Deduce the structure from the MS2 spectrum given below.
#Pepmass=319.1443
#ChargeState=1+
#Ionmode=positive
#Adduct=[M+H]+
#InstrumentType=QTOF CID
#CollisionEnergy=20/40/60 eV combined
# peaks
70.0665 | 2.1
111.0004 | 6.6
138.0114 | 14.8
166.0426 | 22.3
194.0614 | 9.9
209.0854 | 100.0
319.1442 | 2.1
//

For [M+H]+ the neutral molecule weighs 319.1443 - 1.0073 = 318.1370.
formula_candidates=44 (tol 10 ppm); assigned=C15H19ClN6; error=+3.3 ppm; rdbe=9
Observed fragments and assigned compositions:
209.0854 C11H14ClN2+, loss of C4H6N4
194.0614 C10H11ClN2+, loss of C5H9N4
166.0426 C9H9ClN+, loss of C6H11N5
138.0114 C7H5ClN+, loss of C8H15N5
111.0004 C6H4Cl+, loss of C9H16N6
Substructure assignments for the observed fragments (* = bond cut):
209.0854 *CN1CCN(c2cccc(Cl)c2)CC1
194.0614 *N1CCN(c2cccc(Cl)c2)CC1
111.0004 *c1cccc(Cl)c1
Solution: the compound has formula C15H19ClN6 and SMILES Clc1cccc(N2CCN(Cc3nnnn3C3CC3)CC2)c1.
